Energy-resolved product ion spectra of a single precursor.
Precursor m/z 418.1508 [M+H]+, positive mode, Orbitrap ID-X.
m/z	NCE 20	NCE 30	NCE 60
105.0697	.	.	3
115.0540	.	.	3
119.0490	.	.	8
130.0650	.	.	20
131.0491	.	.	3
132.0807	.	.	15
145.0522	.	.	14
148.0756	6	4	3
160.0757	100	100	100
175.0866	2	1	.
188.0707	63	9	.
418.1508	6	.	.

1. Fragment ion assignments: 160.0757 C10H10NO+; 145.0522 C9H7NO+; 132.0807 C9H10N+; 130.0650 C9H8N+
2. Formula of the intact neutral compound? C22H19N5O4
3. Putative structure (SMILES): CC1(c2cccc(-c3noc(CN4CCc5ccccc5C4=O)n3)c2)NC(=O)NC1=O
